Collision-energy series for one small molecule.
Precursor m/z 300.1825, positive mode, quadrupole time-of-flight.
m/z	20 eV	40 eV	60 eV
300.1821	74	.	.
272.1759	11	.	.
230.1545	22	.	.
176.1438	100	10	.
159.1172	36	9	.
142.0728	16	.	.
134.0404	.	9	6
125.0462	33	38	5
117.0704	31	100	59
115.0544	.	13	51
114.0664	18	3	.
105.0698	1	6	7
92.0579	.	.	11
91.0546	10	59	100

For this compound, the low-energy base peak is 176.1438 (C12H18N+) and the high-energy base peak is 91.0546 (C7H7+).
Q: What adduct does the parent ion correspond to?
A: [M+H]+
Q: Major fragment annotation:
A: 230.1545 C15H20NO+, 176.1438 C12H18N+, 159.1172 C12H15+, 142.0728 C4H8N5O+, 125.0462 C4H5N4O+, 117.0704 C9H9+, 115.0544 C9H7+, 91.0546 C7H7+
Q: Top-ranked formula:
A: C16H21N5O
Q: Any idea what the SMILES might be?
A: CC1CCC(c2ccccc2)N(C(=O)CCc2nn[nH]n2)C1
